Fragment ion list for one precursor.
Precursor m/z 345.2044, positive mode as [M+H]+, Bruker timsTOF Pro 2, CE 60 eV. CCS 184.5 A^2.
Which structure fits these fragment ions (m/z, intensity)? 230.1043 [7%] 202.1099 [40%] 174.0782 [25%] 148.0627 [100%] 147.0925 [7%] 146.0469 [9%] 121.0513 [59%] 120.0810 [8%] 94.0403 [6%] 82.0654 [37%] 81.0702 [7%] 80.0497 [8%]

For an [M+H]+ ion, the uncharged species has mass 345.2044 - 1.0073 = 344.1971 Da.
Of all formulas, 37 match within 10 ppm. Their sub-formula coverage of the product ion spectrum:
C15H29N4O3P -1.8 ppm, 100%
C16H29ClN4O2 -2.3 ppm, 76%
C17H24N6O2 +3.0 ppm, 100%
C16H28N2O6 +6.9 ppm, 96%
Fragment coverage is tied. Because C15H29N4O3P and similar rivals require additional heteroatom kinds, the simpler C17H24N6O2 is chosen (+3.0 ppm; RDBE 9).
Subformula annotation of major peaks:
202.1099 C10H12N5+, loss of C7H13NO2
174.0782 C8H8N5+, loss of C9H17NO2
148.0627 C6H6N5+, loss of C11H19NO2
146.0469 C6H4N5+, loss of C11H21NO2
121.0513 C5H5N4+, loss of C12H20N2O2
82.0654 C5H8N+, loss of C12H17N5O2
80.0497 C5H6N+, loss of C12H19N5O2
Proposed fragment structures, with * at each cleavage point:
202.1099 *C1CCN(c2ccc3nncn3n2)CC1
121.0513 *c1ccc2nncn2n1
82.0654 *C1CCN(*)CC1
80.0497 *C1CCN(*)CC1
Solution: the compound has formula C17H24N6O2 and SMILES C1OC(C)(C)CC1NC(=O)C1CCN(c2ccc3nncn3n2)CC1.
